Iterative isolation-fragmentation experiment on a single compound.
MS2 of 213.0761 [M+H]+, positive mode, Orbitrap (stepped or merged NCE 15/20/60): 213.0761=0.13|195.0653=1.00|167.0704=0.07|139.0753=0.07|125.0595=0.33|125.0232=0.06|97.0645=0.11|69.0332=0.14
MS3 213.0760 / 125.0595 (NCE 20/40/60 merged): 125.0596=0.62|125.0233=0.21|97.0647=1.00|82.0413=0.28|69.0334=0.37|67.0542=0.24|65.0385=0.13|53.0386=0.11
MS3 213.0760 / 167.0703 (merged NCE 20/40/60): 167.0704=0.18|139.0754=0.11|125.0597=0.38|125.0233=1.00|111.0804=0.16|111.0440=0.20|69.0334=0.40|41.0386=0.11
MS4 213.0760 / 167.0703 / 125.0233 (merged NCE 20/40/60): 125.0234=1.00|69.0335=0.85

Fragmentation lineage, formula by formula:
C10H13O5+, minus C3H4O3 gives C7H9O2+
C10H13O5+, minus CH2O2 gives C9H11O3+, minus C3H6 gives C6H5O3+
1. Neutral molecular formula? C10H12O5
2. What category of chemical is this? Organoheterocyclic compounds > Pyrans > Pyranones and derivatives
3. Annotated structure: COc1cc(C(C)CC(=O)O)oc(=O)c1
